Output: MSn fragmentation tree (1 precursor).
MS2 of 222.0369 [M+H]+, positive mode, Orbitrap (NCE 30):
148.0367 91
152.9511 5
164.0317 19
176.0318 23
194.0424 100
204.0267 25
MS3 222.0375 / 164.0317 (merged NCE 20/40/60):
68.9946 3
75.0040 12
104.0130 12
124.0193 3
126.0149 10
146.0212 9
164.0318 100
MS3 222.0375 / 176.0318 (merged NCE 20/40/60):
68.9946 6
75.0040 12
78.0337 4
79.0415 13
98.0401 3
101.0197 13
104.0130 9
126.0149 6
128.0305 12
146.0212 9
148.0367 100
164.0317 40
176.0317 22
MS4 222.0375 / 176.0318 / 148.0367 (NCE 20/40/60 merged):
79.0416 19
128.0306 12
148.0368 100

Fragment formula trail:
C8H7F3NO3+, minus C2H2O2 gives C6H5F3NO+
C8H7F3NO3+, minus CH2O2 gives C7H5F3NO+, minus CO gives C6H5F3N+
{"formula": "C8H6F3NO3", "smiles": "O=C(O)Cn1cc(C(F)(F)F)ccc1=O"}
